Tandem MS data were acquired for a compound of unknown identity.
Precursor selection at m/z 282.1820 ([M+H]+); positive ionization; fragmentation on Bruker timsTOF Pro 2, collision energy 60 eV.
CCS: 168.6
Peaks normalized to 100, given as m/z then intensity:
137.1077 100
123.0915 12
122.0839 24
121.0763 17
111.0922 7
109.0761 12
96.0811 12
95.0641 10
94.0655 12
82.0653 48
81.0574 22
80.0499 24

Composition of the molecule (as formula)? C14H23N3O3
Substructures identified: carboxylic acid; amide; pyrazole
Structure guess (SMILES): Cc1nn(C)c(C)c1C(C)C(=O)NCC(C)CC(=O)O
